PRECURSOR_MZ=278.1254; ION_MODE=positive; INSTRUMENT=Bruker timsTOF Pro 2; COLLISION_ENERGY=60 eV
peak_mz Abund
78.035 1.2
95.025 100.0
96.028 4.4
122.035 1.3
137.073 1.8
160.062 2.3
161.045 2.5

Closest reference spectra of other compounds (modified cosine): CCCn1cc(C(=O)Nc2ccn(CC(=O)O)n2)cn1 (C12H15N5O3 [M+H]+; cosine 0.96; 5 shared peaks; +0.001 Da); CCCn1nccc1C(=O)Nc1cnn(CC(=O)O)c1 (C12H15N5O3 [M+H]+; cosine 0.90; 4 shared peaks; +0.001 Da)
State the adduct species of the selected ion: [M+H]+
exact_mass_neutral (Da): 277.1175
Which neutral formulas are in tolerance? C12H15N5O3 (+2.3 ppm), C12H23NO2S2 (+4.0 ppm), C9H19N5O3S (-9.9 ppm); 16 CHNOPSFCl formulas within 10 ppm
Elemental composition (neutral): C12H15N5O3
Which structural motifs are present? carboxylic acid, amide, pyrazole
Report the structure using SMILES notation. n1c(C(=O)Nc2cnn(CC(=O)O)c2)ccn1C(C)C
